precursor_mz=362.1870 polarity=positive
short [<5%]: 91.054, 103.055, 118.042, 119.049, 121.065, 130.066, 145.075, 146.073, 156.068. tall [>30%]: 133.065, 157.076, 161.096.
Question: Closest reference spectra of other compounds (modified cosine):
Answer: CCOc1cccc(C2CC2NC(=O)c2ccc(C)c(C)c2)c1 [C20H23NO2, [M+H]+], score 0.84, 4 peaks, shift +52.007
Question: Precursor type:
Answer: [M+H]+
Question: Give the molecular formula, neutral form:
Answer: C22H23N3O2
Question: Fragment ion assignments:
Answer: 161.096 C11H13O+; 157.076 C10H9N2+; 133.065 C9H9O+
Question: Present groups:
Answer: amide, methoxy, benzene ring, imidazole
Question: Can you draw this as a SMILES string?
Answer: COc1ccc(C2(C(=O)NCc3nccn3-c3ccccc3)CCC2)cc1
Question: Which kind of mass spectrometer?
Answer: Bruker timsTOF Pro 2
Question: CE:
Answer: 40 eV
Question: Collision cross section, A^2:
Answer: 188.8
